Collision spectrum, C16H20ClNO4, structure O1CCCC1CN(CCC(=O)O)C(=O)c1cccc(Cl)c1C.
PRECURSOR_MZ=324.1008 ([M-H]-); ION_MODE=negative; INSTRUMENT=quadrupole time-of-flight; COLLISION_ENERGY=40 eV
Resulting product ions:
```
125.0159	38 [C7H6Cl-],
168.0218	10 [C8H7ClNO-],
252.0804	100 [C13H15ClNO2-]
```
CCS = 178.6
